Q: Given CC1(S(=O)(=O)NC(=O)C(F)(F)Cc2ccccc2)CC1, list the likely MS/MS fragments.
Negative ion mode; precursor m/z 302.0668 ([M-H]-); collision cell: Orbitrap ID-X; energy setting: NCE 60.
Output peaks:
mz	41.998	63.962	79.981	101.039	134.028
RA	5	4	5	100	3
ann	CNO-	O2S-	H2NO2S-	C8H5-	C4H8NO2S-
